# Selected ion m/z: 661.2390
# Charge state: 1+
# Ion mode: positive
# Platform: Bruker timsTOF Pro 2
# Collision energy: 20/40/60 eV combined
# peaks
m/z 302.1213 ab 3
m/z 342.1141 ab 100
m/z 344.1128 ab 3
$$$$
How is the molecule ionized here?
[2M+Na]+
Which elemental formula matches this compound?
C17H21NO3S
Major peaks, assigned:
342.1141 C17H21NNaO3S+, 302.1213 C17H20NO2S+
Q: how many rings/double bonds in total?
8
Structure, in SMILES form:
CC(C)(O)C1CCCN1S(=O)(=O)c1cccc2ccccc12
